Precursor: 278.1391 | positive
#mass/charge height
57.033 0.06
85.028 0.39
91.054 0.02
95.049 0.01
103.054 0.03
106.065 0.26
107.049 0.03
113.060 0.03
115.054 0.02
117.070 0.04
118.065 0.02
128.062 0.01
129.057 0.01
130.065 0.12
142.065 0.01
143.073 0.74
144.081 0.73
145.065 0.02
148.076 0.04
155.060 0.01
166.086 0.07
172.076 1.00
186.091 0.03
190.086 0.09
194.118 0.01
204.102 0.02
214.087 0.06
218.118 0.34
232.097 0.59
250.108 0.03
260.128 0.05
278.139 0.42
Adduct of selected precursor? [M+H]+
Candidate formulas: C15H19NO4 (+1.5 ppm), C12H20FNO5 (-2.6 ppm), C16H15N5 (-3.3 ppm), C10H20ClN5O2 (+4.6 ppm); 7 CHNOPSFCl formulas within 5 ppm
Candidate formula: C15H19NO4
Major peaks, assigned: 232.097 C13H14NO3+, 172.076 C11H10NO+, 144.081 C10H10N+, 143.073 C10H9N+, 85.028 C4H5O2+
Top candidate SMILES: CCOC1CC1C(=O)Nc1ccc(CCC(=O)O)cc1
Which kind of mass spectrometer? Orbitrap ID-X
Collision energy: NCE 15/20/60 merged
